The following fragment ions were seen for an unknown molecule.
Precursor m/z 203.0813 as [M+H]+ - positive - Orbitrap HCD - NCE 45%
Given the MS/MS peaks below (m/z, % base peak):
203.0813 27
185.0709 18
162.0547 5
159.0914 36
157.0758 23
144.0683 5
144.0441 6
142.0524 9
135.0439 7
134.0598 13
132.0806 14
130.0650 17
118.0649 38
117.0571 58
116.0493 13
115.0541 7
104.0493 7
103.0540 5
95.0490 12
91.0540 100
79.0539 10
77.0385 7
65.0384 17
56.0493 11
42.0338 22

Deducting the [M+H]+ adduct from the precursor gives 203.0813 - 1.0073 = 202.0740 Da.
Candidate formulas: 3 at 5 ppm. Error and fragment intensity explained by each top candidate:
C11H10N2O2 -1.0 ppm, 100%
C8H14ClF3 +2.0 ppm, 0%
C6H11ClN6 +3.2 ppm, 15%
Checked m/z 159.0914 again - fits C10H11N2+ under C11H10N2O2, nothing fits under C6H11ClN6.
C11H10N2O2 explains the most fragment signal, so it is taken as the formula (-1.0 ppm, 8 rings plus double bonds).
Assigned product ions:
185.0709 C11H9N2O+, loss of water (H2O)
159.0914 C10H11N2+, loss of carbon dioxide (CO2)
157.0758 C10H9N2+, loss of formic acid (or H2O + CO) (CH2O2)
144.0683 C9H8N2+, loss of C2H3O2
142.0524 C9H6N2+, loss of C2H5O2
95.0490 C6H7O+, loss of C5H4N2O
79.0539 C6H7+, loss of C5H4N2O2
77.0385 C6H5+, loss of C5H6N2O2; phenyl
Answer: C11H10N2O2, Cc1ccn(-c2cccc(C(=O)O)c2)n1
